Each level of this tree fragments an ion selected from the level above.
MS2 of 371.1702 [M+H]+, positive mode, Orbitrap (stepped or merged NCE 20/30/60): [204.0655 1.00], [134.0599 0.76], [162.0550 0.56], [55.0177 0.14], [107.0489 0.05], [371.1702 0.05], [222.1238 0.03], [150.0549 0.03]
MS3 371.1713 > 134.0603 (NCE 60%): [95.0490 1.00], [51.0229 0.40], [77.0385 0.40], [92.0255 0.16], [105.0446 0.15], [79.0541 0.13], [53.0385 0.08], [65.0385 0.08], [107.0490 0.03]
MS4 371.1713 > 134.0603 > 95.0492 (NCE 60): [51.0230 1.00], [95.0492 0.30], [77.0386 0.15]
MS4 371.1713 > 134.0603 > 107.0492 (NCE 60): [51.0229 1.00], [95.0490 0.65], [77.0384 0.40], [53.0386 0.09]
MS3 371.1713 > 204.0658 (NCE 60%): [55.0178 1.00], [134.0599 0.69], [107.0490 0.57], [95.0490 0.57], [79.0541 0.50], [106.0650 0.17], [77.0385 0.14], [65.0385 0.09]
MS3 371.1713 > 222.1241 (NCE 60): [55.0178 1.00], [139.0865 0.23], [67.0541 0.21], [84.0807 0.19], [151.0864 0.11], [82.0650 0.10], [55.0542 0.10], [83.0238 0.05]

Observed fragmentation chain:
C19H23N4O4+ -(C11H15N3O3)-> C8H8NO+ -(C2HN)-> C6H7O+
C19H23N4O4+ -(C11H15N3O3)-> C8H8NO+ -(CHN)-> C7H7O+
C19H23N4O4+ -(C8H13N3O)-> C11H10NO3+
C19H23N4O4+ -(C8H7NO2)-> C11H16N3O2+
Composition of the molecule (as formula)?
C19H22N4O4
What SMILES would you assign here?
Cc1noc(C2CCCN(C(=O)CCN3C(=O)COc4ccccc43)C2)n1
